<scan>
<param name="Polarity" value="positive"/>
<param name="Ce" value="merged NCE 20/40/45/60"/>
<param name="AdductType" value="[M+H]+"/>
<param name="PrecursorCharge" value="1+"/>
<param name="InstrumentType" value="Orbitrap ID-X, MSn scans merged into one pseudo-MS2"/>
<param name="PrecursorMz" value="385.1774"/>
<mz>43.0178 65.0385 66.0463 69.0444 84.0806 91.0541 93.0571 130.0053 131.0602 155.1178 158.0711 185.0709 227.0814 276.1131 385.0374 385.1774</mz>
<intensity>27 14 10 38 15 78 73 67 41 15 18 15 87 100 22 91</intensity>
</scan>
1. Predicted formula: C22H20N6O
2. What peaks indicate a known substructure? 91.0541 = benzyl/tropylium
3. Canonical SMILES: Cc1nc(Nc2ccc(NC(=O)Cc3ccccc3)cc2)cc(-n2ccnc2)n1
